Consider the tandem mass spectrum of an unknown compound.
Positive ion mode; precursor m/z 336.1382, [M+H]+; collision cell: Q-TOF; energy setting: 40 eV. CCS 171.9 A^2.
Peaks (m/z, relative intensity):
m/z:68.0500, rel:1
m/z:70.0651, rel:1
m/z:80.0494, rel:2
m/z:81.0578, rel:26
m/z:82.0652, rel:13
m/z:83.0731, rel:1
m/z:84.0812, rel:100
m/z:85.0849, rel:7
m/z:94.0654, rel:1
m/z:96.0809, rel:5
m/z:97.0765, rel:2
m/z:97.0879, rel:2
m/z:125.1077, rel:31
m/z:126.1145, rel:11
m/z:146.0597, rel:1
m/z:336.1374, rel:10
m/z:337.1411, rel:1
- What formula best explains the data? C16H21N3O3S
- Top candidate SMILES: N1(S(=O)(=O)c2ccc3c(c2)C(=O)NCC3)CCN2CCCC2C1
